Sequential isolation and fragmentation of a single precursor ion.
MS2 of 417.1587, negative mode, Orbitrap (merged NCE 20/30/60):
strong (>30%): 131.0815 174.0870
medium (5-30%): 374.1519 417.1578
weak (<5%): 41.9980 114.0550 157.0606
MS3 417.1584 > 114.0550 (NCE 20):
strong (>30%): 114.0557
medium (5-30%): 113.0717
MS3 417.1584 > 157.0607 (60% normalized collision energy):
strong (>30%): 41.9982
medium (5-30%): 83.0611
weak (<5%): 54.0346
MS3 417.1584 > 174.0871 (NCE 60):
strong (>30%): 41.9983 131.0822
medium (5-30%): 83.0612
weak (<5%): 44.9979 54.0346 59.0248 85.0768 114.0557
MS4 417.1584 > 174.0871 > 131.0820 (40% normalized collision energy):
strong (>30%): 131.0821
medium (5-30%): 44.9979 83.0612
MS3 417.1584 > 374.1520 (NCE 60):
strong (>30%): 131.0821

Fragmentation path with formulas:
C20H25N4O4S- -(C14H16N2OS)-> C6H9N2O3-
C20H25N4O4S- -(C14H13NOS)-> C6H12N3O3- -(CHNO)-> C5H11N2O2-
C20H25N4O4S- -(CHNO)-> C19H24N3O3S-
{"adduct": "[M-H]-", "formula": "C20H26N4O4S", "class": "Organic acids and derivatives > Carboxylic acids and derivatives > Amino acids, peptides, and analogues", "name": "(2R)-5-(carbamoylamino)-2-(2-{2-[4-(propan-2-yl)phenyl]-1,3-thiazol-4-yl}acetamido)pentanoic acid", "smiles": "CC(C)c1ccc(-c2nc(CC(=O)NC(CCCNC(N)=O)C(=O)O)cs2)cc1"}
